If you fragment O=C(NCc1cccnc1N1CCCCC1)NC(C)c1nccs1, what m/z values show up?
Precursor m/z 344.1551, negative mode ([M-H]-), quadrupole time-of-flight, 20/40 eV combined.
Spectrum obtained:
344.1559 999
311.1723 35
271.1561 897
216.1175 359
190.1365 69
83.9910 485
